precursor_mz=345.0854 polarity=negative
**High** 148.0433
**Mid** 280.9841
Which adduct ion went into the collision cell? [M+Cl]-
Calculate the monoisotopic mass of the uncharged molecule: 310.1163
Elemental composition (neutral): C12H20F2N2O3S
Product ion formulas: 148.0433 C5H10NO2S-
Neutral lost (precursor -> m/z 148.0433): C7H10ClF2NO
Structure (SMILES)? O=C(NC1CCC(F)(F)CC1)N1CCCS(=O)(=O)CC1
Instrument: Orbitrap ID-X
Which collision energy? NCE 30
